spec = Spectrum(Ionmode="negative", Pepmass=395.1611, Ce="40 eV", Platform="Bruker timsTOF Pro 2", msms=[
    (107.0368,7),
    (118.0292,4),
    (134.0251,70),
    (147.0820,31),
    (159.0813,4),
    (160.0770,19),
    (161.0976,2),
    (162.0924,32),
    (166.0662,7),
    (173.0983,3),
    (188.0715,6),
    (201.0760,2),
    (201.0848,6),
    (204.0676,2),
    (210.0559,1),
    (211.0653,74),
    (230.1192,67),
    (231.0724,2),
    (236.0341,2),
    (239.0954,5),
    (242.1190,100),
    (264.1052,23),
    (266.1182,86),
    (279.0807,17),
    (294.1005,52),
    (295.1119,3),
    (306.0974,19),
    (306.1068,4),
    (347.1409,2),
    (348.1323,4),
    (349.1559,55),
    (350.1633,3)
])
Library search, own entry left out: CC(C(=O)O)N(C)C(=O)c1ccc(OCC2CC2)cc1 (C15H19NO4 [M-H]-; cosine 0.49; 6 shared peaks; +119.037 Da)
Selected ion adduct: [M+HCOO]-
Candidate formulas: C21H22N2O3 (-0.4 ppm), C16H22F4N2O2 (+3.3 ppm), C14H27FN4OS2 (+5.3 ppm); 55 CHNOPSFCl formulas within 10 ppm
Identify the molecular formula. C21H22N2O3
Report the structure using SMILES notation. CC1(C)CN(C(=O)c2cccc(C(=O)NC3CC3)c2)c2ccccc2O1
